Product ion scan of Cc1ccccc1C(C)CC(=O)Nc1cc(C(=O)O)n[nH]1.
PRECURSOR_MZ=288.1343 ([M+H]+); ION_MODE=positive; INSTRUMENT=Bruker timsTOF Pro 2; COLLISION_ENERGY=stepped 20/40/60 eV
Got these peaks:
91.055 288
110.035 199
117.070 165
119.086 902
136.015 99
178.062 134
270.124 999
288.135 174
CCS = 252.0
